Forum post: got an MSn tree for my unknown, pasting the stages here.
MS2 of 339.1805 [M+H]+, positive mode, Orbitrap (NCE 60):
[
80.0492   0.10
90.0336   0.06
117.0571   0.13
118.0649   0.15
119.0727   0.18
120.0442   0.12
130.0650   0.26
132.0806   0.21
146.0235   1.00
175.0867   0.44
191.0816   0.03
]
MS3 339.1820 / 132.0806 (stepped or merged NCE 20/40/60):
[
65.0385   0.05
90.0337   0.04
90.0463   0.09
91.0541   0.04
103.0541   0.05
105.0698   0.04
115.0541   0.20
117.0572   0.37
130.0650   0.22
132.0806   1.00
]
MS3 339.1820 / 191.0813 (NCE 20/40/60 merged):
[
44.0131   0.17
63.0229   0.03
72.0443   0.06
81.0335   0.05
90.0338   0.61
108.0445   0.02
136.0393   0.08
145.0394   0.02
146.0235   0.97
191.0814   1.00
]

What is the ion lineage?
C19H23N4O2+, minus C10H13N3O2 gives C9H10N+
C19H23N4O2+, minus C9H12N2 gives C10H11N2O2+
Which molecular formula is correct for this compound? C19H22N4O2
Candidate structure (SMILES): CCNC(=O)c1ccc(NC(=O)N2CCCC2c2cccnc2)cc1
